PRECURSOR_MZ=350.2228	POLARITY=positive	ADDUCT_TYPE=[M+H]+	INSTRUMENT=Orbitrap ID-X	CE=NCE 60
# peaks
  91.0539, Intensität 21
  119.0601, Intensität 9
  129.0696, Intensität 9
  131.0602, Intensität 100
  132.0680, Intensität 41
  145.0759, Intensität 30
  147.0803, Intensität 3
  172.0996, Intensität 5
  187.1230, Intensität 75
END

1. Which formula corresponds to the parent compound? C22H27N3O
2. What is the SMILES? CC(C)CC(NC(=O)CCCc1ccccc1)c1nc2ccccc2[nH]1
